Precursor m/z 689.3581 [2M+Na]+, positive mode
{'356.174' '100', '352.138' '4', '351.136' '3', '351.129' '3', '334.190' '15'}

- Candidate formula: C21H23N3O
- Annotate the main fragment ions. 356.174 C21H23N3NaO+
- MS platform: Bruker timsTOF Pro 2
- CE: 20 eV
- CCS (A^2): 258.2
